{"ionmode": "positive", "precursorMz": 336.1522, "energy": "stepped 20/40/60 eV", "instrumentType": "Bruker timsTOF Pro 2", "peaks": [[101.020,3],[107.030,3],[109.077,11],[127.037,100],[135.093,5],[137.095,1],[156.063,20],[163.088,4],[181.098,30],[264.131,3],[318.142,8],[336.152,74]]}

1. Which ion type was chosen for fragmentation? [M+H]+
2. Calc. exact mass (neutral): 335.1445
3. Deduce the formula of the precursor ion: C17H20F2N3O2+
4. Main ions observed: 318.142 C17H18F2N3O+, 264.131 C14H16F2N3+, 181.098 C9H13N2O2+, 156.063 C8H8F2N+, 127.037 C7H5F2+
5. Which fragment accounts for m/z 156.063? C8H8F2N+
6. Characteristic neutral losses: H2O (water) to 318.142
7. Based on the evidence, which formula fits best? C17H19F2N3O2
8. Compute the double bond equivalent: 9
9. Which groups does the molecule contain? carboxylic acid, tertiary amine, benzene ring, pyrrolidine, pyrazole, aryl fluoride
10. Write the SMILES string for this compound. Cc1c(C2CN(Cc3cc(F)cc(F)c3)CC2C(=O)O)cnn1C
11. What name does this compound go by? (3R,4S)-1-[(3,5-difluorophenyl)methyl]-4-(1,5-dimethyl-1H-pyrazol-4-yl)pyrrolidine-3-carboxylic acid
